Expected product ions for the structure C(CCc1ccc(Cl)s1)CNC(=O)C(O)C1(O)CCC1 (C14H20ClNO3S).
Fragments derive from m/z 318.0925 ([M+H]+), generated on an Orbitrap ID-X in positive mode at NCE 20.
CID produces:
**abundant [over 30%]** 70.065 [C4H8N+]; 137.042 [C8H9S+]; 180.048 [C9H10NOS+]; 180.102 [C10H14NO2+]
**less abundant [5 to 30%]** 67.054 [C5H7+]; 83.049 [C5H7O+]; 85.065 [C5H9O+]; 111.044 [C6H7O2+]; 173.019 [C8H10ClS+]; 216.025 [C9H11ClNOS+]; 264.106 [C14H18NO2S+]; 300.082 [C14H19ClNO2S+]
